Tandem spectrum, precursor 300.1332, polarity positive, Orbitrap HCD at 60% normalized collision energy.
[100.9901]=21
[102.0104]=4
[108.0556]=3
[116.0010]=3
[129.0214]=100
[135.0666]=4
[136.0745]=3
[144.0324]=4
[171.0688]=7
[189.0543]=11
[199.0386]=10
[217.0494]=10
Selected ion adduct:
[M+H]+
Molecular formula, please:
C11H18ClN7O
Which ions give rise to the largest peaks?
199.0386 C7H8ClN4O+; 136.0745 C6H8N4+; 135.0666 C6H7N4+
Assigned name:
EIPA
What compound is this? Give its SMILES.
CCN(c1nc(N)c(C(=O)N=C(N)N)nc1Cl)C(C)C
